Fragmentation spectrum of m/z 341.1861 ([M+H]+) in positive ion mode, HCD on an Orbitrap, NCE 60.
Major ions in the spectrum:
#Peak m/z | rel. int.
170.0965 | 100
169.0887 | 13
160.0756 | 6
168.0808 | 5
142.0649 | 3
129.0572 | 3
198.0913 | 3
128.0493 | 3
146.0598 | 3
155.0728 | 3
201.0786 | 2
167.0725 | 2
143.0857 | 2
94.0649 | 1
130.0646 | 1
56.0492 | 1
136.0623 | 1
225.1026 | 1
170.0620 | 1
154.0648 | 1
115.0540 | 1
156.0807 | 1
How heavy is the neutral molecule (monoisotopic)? 340.1787. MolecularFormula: C20H24N2O3.
